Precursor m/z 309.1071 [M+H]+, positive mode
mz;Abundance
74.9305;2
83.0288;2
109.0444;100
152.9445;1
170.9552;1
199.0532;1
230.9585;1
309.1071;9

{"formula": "C15H17FN2O2S", "groups": "secondary amine, sulfonamide, benzene ring, aryl fluoride", "smiles": "NS(=O)(=O)c1ccc(CCNCc2ccc(F)cc2)cc1", "instrument": "Orbitrap ID-X", "collision_energy": "merged NCE 20/30/60"}
